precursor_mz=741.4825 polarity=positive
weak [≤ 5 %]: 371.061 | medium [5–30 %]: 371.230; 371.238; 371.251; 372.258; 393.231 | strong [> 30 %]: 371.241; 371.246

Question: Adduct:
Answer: [2M+H]+
Question: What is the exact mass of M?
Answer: 370.2369
Question: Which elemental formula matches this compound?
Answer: C21H30N4O2
Question: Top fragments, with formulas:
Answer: 371.246 C21H31N4O2+
Question: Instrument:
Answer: Bruker timsTOF Pro 2
Question: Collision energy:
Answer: 20 eV
Question: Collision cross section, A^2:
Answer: 282.4
